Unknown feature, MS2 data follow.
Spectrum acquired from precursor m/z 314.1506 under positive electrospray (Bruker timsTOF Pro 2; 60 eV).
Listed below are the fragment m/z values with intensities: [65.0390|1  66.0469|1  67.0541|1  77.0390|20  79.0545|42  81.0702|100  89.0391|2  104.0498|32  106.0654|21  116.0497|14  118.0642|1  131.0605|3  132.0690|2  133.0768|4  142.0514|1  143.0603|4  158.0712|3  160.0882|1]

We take [M+H]+, so the intact neutral weighs 314.1506 - 1.0073 = 313.1433 Da.
Formula: C17H19N3O3, +2.2 ppm, RDBE 10 (one of 35 candidates at 10 ppm).
Fragment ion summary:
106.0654 C7H8N+, loss of C10H12N2O3
104.0498 C7H6N+, loss of C10H14N2O3
81.0702 C6H9+, loss of C11H11N3O3
79.0545 C6H7+, loss of C11H13N3O3
77.0390 C6H5+, loss of C11H15N3O3; phenyl
Structure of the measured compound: 3-[(1-phenyl-1H-pyrazol-4-yl)carbamoyl]cyclohexane-1-carboxylic acid, C17H19N3O3, O=C(O)C1CCCC(C(=O)Nc2cnn(-c3ccccc3)c2)C1.
